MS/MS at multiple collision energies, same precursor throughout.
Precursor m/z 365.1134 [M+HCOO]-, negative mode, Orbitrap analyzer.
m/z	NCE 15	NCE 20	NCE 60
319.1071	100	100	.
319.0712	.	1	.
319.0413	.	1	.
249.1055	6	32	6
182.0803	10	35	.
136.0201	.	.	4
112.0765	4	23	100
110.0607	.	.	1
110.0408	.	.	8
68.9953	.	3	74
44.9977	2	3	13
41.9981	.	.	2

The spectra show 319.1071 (C14H15F4N2O2-) as the strongest signal at low energy, with 112.0765 (C6H10NO-) taking its place at high energy.
fragments: 319.1071 C14H15F4N2O2-, 182.0803 C7H11F3NO-, 112.0765 C6H10NO-, 68.9953 CF3-
formula: C14H16F4N2O2
smiles: C1CN(C(=O)Nc2cccc(F)c2)CCC1C(O)C(F)(F)F
